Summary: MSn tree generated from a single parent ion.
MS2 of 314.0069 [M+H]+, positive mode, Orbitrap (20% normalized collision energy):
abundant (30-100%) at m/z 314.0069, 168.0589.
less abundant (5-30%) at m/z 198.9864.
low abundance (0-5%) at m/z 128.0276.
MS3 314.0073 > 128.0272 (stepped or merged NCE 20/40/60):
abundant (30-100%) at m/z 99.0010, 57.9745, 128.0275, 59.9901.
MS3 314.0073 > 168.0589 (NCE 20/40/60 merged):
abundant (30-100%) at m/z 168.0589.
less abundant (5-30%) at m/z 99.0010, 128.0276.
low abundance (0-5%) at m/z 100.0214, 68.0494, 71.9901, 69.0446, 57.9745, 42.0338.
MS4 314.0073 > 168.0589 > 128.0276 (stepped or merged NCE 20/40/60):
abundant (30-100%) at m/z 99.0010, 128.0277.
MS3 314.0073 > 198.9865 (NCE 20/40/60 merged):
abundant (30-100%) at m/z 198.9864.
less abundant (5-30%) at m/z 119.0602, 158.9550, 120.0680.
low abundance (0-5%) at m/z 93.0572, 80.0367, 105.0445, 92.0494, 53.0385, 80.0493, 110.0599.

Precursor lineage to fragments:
C10H13BrN5S+ -(C6H7BrN2)-> C4H6N3S+
C10H13BrN5S+ -(C3H3BrN2)-> C7H10N3S+ -(C3H4)-> C4H6N3S+
C10H13BrN5S+ -(C3H5N3S)-> C7H8BrN2+
FORMULA: C10H12BrN5S
NAME: 2-{3-[(4-bromo-1H-pyrazol-1-yl)methyl]azetidin-1-yl}-5-methyl-1,3,4-thiadiazole
SMILES: Cc1nnc(N2CC(Cn3cc(Br)cn3)C2)s1
